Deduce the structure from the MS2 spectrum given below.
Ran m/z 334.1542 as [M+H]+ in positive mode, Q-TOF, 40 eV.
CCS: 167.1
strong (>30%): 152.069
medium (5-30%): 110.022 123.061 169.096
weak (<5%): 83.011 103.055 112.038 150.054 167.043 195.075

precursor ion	C15H20F4N3O+
formula	C15H19F4N3O
smiles	c1(F)ccccc1CCNC(=O)NC1CCN(CC(F)(F)F)C1
